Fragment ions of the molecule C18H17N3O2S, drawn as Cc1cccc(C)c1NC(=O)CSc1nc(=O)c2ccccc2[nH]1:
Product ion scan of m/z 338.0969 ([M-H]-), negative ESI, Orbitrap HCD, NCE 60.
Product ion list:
(145.0763,100%) / (264.1130,51%) / (177.0118,41%) [C8H5N2OS-] / (191.0275,22%) [C9H7N2OS-] / (57.9751,22%) [CNS-] / (145.0399,20%) [C8H5N2O-] / (41.9980,17%) [CNO-] / (161.0347,8%)
(221.1073,7%) / (176.0040,6%) [C8H4N2OS-] / (189.0119,6%) [C9H5N2OS-] / (158.0477,4%) / (246.1026,3%) / (171.0553,2%)
